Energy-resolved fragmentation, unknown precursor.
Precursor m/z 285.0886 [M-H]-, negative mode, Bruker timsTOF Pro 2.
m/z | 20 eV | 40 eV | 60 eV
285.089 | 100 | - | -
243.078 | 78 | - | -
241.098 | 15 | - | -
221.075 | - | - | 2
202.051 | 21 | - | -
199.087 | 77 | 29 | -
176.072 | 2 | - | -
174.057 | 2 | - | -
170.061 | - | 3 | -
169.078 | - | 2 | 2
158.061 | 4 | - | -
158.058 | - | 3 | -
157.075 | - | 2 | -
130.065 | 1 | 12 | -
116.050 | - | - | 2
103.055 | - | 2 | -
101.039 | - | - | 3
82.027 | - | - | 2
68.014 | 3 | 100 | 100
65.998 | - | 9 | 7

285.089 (C15H13N2O4-) rules the low-energy spectrum, and 68.014 (C3H2NO-) rules the high-energy one.
fragments: 243.078 C13H11N2O3-, 241.098 C14H13N2O2-, 202.051 C11H8NO3-, 199.087 C12H11N2O-, 130.065 C9H8N-, 68.014 C3H2NO-
formula: C15H14N2O4
smiles: O=C(O)c1ccc2c(c1)CN(C(=O)Cc1ccon1)CC2
